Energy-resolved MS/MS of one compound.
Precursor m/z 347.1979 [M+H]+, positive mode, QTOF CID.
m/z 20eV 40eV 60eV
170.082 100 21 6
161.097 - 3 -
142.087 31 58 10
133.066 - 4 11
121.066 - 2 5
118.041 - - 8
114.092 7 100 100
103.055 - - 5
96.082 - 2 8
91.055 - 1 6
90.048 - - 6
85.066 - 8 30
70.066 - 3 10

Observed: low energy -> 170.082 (C8H12NO3+) base peak; high energy -> 114.092 (C6H12NO+) base peak.
Which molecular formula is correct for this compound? C19H26N2O4
Identify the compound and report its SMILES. COc1cccc(C2(CNC(=O)CN3CCCCC(O)C3=O)CC2)c1
